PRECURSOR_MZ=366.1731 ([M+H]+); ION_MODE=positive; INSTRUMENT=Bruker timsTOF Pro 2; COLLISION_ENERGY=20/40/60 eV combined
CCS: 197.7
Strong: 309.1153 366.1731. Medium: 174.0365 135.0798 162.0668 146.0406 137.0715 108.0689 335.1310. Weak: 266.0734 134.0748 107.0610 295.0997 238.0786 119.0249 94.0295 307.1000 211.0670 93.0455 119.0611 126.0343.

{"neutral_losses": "CH5N (methylamine) to 335.1310", "formula": "C20H20FN5O", "groups": "amide; tertiary amine; benzene ring; pyridine; piperazine; aryl fluoride", "smiles": "CN1CCN(c2ccc(NC(=O)c3cc(F)c4ncccc4c3)cn2)CC1"}
